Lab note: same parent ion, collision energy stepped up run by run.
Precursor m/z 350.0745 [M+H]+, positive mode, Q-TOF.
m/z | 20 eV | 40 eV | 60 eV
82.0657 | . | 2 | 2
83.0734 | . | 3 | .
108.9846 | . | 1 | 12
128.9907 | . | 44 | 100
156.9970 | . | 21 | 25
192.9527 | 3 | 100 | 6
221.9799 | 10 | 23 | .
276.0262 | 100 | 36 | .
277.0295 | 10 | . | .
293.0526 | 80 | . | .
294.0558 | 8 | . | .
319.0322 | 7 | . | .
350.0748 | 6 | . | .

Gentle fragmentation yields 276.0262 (C11H12ClFNO2S+) as the main ion, while stronger fragmentation makes 128.9907 (C6H3ClF+) the main ion.
FRAGMENTS: 293.0526 C11H15ClFN2O2S+; 276.0262 C11H12ClFNO2S+; 221.9799 C7H6ClFNO2S+; 192.9527 C6H3ClFO2S+; 128.9907 C6H3ClF+
FORMULA: C13H17ClFN3O3S
SMILES: CNC(=O)NC1CCCN(S(=O)(=O)c2ccc(F)c(Cl)c2)C1
